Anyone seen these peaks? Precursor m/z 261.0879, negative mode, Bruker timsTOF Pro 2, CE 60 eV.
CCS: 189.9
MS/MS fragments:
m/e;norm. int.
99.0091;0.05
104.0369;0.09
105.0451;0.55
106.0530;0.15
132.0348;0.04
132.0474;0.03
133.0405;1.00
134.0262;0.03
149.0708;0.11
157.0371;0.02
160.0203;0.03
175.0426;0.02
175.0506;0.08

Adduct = [M-H]-
Formula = C13H14N2O4
Smiles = CC(=O)Nc1ccc(N2CC(C(=O)O)CC2=O)cc1
